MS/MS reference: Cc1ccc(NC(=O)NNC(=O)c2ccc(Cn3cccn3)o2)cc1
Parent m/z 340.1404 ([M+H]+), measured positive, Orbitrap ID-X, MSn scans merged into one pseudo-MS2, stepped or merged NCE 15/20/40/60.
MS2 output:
Abundant (above 30% of base peak): 272.103 [C14H14N3O3+],139.050 [C6H7N2O2+]
Less abundant (5-30%): 207.088 [C9H11N4O2+],165.029 [C7H5N2O3+],146.060,121.040 [C6H5N2O+],111.055 [C5H7N2O+],109.028 [C6H5O2+],94.029 [C5H4NO+],81.033 [C5H5O+],79.018 [C5H3O+],78.034 [C5H4N+],66.034 [C4H4N+],53.039 [C4H5+],52.031 [C4H4+],51.023 [C4H3+]
